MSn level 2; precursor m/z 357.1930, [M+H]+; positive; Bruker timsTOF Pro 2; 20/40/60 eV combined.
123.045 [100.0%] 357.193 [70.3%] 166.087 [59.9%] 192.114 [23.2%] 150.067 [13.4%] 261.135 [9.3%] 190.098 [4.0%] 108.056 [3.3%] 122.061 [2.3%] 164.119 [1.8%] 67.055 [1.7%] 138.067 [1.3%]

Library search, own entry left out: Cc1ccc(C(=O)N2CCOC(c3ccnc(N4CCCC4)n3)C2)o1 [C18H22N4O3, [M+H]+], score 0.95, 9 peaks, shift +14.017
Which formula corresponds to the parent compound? C19H24N4O3
Anyone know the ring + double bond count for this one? 10
SMILES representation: n1ccc(C2CN(C(=O)c3oc(C)cc3C)CCO2)nc1N1CCCC1
